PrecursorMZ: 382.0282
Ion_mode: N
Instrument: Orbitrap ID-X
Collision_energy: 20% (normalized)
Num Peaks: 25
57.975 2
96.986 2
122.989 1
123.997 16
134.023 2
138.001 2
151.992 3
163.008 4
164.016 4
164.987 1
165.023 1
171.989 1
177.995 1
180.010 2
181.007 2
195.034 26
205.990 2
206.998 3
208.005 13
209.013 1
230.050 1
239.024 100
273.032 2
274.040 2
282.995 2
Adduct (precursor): [M-H]-. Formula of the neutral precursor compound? C13H13N5O5S2. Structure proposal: CON=C(C(=O)NC1C(=O)N2C(C(=O)O)=CCSC12)c1csc(N)n1. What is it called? ceftizoxime.
